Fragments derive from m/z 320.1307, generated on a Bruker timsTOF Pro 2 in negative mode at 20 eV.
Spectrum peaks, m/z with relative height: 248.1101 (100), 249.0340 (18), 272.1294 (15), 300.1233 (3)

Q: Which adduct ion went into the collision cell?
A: [M-H]-
Q: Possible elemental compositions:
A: C17H20FNO4 (+1.1 ppm), C12H23F4NO2S (-1.8 ppm), C12H20F5NO3 (+5.1 ppm), C7H22Cl2FN9 (+6.4 ppm), C12H23N3O5S (+6.6 ppm); 36 CHNOPSFCl formulas within 10 ppm
Q: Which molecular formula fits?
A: C17H20FNO4
Q: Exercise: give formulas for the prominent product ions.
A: 300.1233 C17H18NO4-, 272.1294 C16H18NO3-, 248.1101 C14H15FNO2-
Q: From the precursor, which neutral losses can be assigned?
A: FH (hydrogen fluoride) to 300.1233
Q: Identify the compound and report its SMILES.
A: CC(Oc1ccc(NC(=O)CC2=CCCCC2)cc1F)C(=O)O
